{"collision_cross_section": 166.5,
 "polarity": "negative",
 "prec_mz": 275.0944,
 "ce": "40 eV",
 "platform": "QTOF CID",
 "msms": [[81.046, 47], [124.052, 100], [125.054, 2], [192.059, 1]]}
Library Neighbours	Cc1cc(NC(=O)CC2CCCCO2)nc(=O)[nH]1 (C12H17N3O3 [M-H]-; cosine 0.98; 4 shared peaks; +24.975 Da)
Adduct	[M-H]-
Candidate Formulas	C13H13FN4O2 (-2.1 ppm), C8H16N6O3S (+4.4 ppm), C7H18ClFN4O4 (+5.9 ppm), C10H14F2N4O3 (-6.2 ppm), C9H9FN10 (+7.6 ppm); 26 CHNOPSFCl formulas within 10 ppm
Formula	C13H13FN4O2
Fragments	124.052 C5H6N3O-; 81.046 C4H5N2-
Rdbe	9
Smiles	Cc1cc(NC(=O)CCc2cncc(F)c2)nc(=O)[nH]1
